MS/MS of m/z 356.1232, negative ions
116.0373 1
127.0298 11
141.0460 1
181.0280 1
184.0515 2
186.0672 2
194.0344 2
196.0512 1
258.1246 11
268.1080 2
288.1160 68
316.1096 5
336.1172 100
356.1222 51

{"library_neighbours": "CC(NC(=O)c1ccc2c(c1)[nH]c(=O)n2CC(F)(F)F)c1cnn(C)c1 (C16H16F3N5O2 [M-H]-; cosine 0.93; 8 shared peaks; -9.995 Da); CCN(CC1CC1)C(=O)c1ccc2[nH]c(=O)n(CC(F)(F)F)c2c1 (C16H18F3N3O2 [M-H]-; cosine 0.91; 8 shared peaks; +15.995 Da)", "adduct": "[M-H]-", "formula": "C16H18F3N3O3", "name": "N-methyl-2-oxo-N-[(oxolan-2-yl)methyl]-1-(2,2,2-trifluoroethyl)-2,3-dihydro-1H-1,3-benzodiazole-5-carboxamide", "smiles": "CN(CC1CCCO1)C(=O)c1ccc2c(c1)[nH]c(=O)n2CC(F)(F)F", "instrument": "Bruker timsTOF Pro 2", "collision_energy": "20/40/60 eV combined", "ccs": "183.1"}
